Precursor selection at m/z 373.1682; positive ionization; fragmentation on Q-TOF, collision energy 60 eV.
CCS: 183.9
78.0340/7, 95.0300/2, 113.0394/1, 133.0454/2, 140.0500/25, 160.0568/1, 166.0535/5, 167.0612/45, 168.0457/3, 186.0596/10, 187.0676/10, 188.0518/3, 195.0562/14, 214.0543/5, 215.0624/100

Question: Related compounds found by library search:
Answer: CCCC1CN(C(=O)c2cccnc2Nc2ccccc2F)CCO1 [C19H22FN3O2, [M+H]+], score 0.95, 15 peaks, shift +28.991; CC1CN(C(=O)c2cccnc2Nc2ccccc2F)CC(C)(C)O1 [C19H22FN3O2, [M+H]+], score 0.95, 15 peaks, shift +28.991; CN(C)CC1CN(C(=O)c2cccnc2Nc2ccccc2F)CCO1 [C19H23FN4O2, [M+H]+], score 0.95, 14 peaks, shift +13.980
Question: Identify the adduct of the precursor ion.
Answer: [M+H]+
Question: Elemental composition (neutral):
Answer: C19H21FN4O3
Question: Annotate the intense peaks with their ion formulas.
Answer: 215.0624 C12H8FN2O+; 187.0676 C11H8FN2+; 186.0596 C11H7FN2+
Question: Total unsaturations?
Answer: 11
Question: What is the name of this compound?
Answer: N-[(4-{2-[(2-fluorophenyl)amino]pyridine-3-carbonyl}morpholin-2-yl)methyl]acetamide
Question: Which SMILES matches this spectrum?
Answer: CC(=O)NCC1CN(C(=O)c2cccnc2Nc2ccccc2F)CCO1
